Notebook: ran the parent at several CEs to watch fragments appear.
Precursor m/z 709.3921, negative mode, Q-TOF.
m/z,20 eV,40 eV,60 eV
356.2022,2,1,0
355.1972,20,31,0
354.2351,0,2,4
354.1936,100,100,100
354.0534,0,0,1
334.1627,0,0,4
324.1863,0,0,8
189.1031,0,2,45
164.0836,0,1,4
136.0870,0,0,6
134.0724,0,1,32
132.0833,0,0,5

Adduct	[2M-H]-
Fragments	354.1936 C19H24N5O2-, 189.1031 C11H13N2O-, 134.0724 C7H8N3-
Formula	C19H25N5O2
Smiles	C1CC1c1ccc(C(=O)N(C)CC2OCCC2c2nc(C)n[nH]2)c(C)n1
